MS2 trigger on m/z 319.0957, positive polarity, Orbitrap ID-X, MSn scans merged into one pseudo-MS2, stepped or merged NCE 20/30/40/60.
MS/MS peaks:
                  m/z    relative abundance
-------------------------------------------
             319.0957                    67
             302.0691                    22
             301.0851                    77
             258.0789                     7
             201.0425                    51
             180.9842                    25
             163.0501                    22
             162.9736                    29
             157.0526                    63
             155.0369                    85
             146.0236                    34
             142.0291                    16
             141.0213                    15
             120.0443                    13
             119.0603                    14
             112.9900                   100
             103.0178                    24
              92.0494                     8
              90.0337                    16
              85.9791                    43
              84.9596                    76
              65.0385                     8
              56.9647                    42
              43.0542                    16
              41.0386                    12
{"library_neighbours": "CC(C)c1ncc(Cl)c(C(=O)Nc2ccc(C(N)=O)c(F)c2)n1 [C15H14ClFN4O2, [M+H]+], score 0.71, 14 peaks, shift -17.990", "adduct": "[M+H]+", "neutral_mass": "318.0884", "candidate_formulas": "C15H15ClN4O2 (+0.2 ppm), C8H14F4N6OS (-0.5 ppm), C14H23O2PS2 (+2.2 ppm), C9H19FN2O7S (-4.0 ppm); 36 CHNOPSFCl formulas within 5 ppm", "formula": "C15H15ClN4O2", "precursor_ion": "C15H16ClN4O2+", "fragments": "301.0851 C15H14ClN4O+, 155.0369 C7H8ClN2+, 112.9900 C4H2ClN2+", "smiles": "CC(C)c1ncc(Cl)c(C(=O)Nc2ccc(C(N)=O)cc2)n1", "name": "N-(4-carbamoylphenyl)-5-chloro-2-(propan-2-yl)pyrimidine-4-carboxamide"}
